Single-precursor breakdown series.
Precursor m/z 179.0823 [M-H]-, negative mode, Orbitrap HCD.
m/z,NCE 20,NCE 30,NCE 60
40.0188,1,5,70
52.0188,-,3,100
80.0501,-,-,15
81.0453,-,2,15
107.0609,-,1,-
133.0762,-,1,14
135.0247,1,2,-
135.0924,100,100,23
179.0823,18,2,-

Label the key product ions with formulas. 135.0924 C8H11N2-; 81.0453 C4H5N2-
Elemental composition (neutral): C9H12N2O2
Translate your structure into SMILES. O=C(O)c1n[nH]c2c1CCCCC2
